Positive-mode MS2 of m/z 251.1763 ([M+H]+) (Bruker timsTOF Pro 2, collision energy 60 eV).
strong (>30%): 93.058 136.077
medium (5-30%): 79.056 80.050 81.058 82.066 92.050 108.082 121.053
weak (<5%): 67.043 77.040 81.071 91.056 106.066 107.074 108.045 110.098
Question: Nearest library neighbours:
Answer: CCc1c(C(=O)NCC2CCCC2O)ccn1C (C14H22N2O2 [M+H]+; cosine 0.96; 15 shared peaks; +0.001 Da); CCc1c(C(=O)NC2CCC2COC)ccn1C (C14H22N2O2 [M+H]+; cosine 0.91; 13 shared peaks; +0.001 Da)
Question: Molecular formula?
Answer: C14H22N2O2
Question: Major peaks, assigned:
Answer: 136.077 C8H10NO+; 121.053 C7H7NO+; 93.058 C6H7N+
Question: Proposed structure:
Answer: CCc1c(C(=O)NC2CCC(CO)C2)ccn1C
